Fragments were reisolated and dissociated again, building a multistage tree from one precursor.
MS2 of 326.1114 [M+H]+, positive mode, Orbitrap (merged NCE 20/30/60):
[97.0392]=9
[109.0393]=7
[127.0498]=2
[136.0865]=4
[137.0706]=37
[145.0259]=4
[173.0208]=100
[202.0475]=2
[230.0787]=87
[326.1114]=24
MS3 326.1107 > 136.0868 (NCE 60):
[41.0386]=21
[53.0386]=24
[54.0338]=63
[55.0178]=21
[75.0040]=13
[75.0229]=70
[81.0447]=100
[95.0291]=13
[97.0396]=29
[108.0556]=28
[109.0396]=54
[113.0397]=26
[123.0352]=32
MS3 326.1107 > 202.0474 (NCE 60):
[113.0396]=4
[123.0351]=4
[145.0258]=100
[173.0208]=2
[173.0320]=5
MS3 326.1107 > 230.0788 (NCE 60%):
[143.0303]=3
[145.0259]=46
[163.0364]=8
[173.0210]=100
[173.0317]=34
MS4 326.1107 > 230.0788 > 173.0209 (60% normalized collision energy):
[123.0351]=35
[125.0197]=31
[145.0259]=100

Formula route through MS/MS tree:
C15H15F3N3O2+ -(C8H5F3O2)-> C7H10N3+
C15H15F3N3O2+ -(C6H8N2O)-> C9H7F3NO+
C15H15F3N3O2+ -(C4H4N2O)-> C11H11F3NO+ -(C3H7N)-> C8H4F3O+
Provide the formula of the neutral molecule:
C15H14F3N3O2
Translate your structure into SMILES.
O=C(NCCCn1ncccc1=O)c1ccc(C(F)(F)F)cc1
